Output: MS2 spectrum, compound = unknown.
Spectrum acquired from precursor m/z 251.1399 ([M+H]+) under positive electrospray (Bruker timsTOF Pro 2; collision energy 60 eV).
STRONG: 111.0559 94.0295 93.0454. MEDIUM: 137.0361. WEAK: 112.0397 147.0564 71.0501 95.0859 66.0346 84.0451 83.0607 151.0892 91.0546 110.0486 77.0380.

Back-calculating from [M+H]+, 251.1399 - 1.0073 yields a neutral mass of 250.1326 Da.
A 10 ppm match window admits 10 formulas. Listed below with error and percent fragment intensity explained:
C11H23O4P -3.1 ppm, 62%
C13H18N2O3 +3.5 ppm, 100%
C11H15FN6 -6.4 ppm, 93%
C7H19N6O2P +7.6 ppm, 45%
Checked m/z 137.0361 again - fits C6H5N2O2+ under C13H18N2O3, nothing fits under C11H15FN6.
Highest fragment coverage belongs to C13H18N2O3, which deviates by +3.5 ppm and has RDBE 6.
Can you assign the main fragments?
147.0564 C8H7N2O+, loss of C5H12O2
137.0361 C6H5N2O2+, loss of C7H14O
112.0397 C5H6NO2+, loss of C8H13NO
111.0559 C5H7N2O+, loss of C8H12O2
94.0295 C5H4NO+, loss of C8H15NO2
93.0454 C5H5N2+, loss of C8H14O3
Explained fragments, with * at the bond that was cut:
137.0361 *C(=O)Nc1ncccc1O
111.0559 *Nc1ncccc1O
94.0295 *c1ncccc1O
93.0454 *Nc1ncccc1*
Everything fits CCC1OCCCC1C(=O)Nc1ncccc1O, a C13H18N2O3 molecule.
